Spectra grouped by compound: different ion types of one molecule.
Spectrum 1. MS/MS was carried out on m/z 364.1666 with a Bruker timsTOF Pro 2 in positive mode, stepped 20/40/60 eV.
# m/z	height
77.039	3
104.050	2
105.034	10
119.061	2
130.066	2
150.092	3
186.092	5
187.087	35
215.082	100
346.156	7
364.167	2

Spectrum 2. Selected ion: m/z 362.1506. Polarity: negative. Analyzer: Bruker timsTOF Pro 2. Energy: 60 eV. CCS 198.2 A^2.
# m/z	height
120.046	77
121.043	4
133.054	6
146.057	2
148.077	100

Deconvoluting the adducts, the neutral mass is 363.1593 from 364.1666 as [M+H]+, 363.1579 from 362.1506 as [M-H]-.
What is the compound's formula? C21H21N3O3. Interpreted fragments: from the [M+H]+ precursor, 346.156 C21H20N3O2+, 215.082 C12H11N2O2+, 187.087 C11H11N2O+, 186.092 C12H12NO+, 105.034 C7H5O+. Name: 1-(8-hydroxy-1,2,3,4-tetrahydroquinolin-1-yl)-4-(5-phenyl-1,3,4-oxadiazol-2-yl)butan-1-one. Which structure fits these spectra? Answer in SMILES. O=C(CCCc1nnc(-c2ccccc2)o1)N1CCCc2cccc(O)c21.
